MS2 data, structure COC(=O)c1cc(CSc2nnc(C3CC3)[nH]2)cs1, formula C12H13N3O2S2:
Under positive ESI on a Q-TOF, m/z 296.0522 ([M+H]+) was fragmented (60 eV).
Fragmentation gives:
m/z | height (%)
---: | ---:
122.990 | 100
155.017 | 87
94.996 | 64
96.003 | 45
77.003 | 19
97.011 | 17
127.022 | 12
111.999 | 10
84.003 | 10
125.006 | 10
68.980 | 6
99.027 | 4
